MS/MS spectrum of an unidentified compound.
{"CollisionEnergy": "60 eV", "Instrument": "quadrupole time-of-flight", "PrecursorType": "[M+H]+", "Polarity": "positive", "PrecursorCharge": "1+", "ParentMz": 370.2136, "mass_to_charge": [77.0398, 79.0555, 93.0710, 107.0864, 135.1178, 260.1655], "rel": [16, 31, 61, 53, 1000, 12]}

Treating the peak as [M+H]+ leaves a neutral of 370.2136 - 1.0073 = 369.2063 Da.
Accurate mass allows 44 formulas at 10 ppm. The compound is C21H27N3O3 (+2.9 ppm, 10 rings plus double bonds).
Observed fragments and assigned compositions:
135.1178 C10H15+, loss of C11H13N3O3
107.0864 C8H11+, loss of C13H17N3O3
93.0710 C7H9+, loss of C14H19N3O3
79.0555 C6H7+, loss of C15H21N3O3
Cleavage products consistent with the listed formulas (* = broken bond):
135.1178 *C12CC3CC(CC(C3)C1)C2
All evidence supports C21H27N3O3 with the connectivity c1nccc(O)c1NC(=O)C1CCCN1C(=O)C12CC3CC(CC(C3)C1)C2.
Stereo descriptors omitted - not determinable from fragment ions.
